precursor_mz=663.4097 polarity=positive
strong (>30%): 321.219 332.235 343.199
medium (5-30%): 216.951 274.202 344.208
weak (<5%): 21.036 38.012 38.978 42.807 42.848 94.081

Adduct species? [2M+Na]+
What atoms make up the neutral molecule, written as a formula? C18H28N2O3
Structural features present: amide, tertiary amine, benzene ring, morpholine
Structure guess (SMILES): CCN1CCOC(C(=O)N(C)Cc2cccc(OC(C)C)c2)C1
Instrument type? Bruker timsTOF Pro 2
Energy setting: 40 eV
CCS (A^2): 257.8
